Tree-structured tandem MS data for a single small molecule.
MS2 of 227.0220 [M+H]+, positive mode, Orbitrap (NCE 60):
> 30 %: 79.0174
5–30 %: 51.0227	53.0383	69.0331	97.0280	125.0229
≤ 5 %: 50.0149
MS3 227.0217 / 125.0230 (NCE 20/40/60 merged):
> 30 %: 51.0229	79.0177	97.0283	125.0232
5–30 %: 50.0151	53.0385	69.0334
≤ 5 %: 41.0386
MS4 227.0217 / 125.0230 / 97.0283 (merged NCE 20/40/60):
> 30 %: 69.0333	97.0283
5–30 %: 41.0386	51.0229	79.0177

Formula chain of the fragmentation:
C9H8ClN2O3+, minus C3H3ClN2 gives C6H5O3+, minus CO gives C5H5O2+
FORMULA	C9H7ClN2O3
SMILES	O=C(O)c1ccc(Cn2cc(Cl)cn2)o1
